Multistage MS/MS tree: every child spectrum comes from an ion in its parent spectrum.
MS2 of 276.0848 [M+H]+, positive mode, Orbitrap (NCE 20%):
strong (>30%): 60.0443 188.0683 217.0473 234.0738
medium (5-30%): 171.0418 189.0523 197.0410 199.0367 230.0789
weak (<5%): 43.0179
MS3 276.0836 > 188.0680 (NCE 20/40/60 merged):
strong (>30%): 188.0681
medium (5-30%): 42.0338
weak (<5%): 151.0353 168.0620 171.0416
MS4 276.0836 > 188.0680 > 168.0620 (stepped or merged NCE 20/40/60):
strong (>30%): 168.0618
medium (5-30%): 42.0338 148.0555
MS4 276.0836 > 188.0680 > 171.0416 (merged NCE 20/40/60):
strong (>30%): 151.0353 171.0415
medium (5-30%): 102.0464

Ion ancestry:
C12H13F3NO3+ -(C3H4O3)-> C9H9F3N+ -(FH)-> C9H8F2N+
C12H13F3NO3+ -(C3H4O3)-> C9H9F3N+ -(H3N)-> C9H6F3+
Formula: C12H12F3NO3
Smiles: CC(=O)NC(C)(C(=O)O)c1cccc(C(F)(F)F)c1
Name: 2-acetamido-2-[3-(trifluoromethyl)phenyl]propanoic acid
